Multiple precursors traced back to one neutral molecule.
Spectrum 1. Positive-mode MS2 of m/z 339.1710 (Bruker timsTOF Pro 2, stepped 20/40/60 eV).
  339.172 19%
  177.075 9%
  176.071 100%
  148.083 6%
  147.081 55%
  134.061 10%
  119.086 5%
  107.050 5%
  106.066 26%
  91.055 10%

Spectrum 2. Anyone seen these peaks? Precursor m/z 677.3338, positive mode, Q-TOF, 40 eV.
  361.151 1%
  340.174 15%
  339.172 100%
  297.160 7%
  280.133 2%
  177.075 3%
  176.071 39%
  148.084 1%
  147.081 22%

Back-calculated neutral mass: 338.1637 from 339.1710 as [M+H]+, 338.1633 from 677.3338 as [2M+H]+.
Identify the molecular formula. C20H22N2O3. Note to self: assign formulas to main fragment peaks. from the [M+H]+ precursor, 176.071 C10H10NO2+; 147.081 C10H11O+; 134.061 C8H8NO+; 106.066 C7H8N+; 91.055 C7H7+. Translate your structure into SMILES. CC(=O)NCc1cccc(C(=O)NCCc2ccc3c(c2)CCO3)c1.
